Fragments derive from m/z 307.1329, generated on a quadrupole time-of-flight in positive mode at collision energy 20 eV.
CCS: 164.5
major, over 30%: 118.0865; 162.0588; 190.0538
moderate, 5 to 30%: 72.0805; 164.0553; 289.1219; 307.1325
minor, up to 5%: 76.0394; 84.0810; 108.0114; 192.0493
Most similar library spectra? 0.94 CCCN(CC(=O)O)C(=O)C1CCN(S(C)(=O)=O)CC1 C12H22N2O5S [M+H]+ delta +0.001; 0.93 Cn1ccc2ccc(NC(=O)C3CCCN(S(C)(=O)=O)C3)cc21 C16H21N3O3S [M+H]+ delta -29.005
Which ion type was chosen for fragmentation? [M+H]+
Formulas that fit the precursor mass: C11H20FN4O3P (-0.3 ppm), C12H22N2O5S (+2.2 ppm), C14H24Cl2N2O (-3.1 ppm); 41 CHNOPSFCl formulas within 10 ppm
Q: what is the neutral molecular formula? C12H22N2O5S
Assigned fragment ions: 289.1219 C12H21N2O4S+; 190.0538 C7H12NO3S+; 162.0588 C6H12NO2S+; 118.0865 C5H12NO2+; 72.0805 C4H10N+
Losses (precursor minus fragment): H2O (water) to 289.1219
Q: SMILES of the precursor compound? CC(C)N(CC(=O)O)C(=O)C1CCN(S(C)(=O)=O)CC1
